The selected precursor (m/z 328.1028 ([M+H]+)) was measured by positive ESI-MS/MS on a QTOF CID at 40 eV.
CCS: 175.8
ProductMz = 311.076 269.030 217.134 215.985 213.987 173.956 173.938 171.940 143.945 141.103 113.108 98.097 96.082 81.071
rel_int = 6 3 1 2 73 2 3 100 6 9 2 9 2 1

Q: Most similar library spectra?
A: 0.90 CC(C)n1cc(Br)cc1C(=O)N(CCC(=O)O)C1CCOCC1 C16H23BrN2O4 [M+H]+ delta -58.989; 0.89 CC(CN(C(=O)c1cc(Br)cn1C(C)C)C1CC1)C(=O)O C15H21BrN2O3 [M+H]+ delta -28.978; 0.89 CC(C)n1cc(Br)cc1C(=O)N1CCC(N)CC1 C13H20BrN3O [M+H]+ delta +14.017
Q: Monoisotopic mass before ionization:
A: 327.0946
Q: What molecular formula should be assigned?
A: C14H22BrN3O
Q: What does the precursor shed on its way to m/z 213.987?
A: C6H14N2
Q: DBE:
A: 5
Q: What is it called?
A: 1-{1-[4-bromo-1-(propan-2-yl)-1H-pyrrole-2-carbonyl]piperidin-2-yl}methanamine
Q: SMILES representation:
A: CC(C)n1cc(Br)cc1C(=O)N1CCCCC1CN
